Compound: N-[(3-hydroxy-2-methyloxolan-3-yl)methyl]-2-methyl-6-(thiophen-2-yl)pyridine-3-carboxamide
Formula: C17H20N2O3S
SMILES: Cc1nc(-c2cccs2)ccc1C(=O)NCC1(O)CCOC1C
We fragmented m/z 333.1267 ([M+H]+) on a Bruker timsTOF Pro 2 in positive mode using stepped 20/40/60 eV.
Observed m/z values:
147.0269 28
173.0300 11
174.0376 57
176.0400 5
202.0326 73
204.0359 6
231.0587 5
333.1274 100
Ion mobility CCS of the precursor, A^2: 184.9
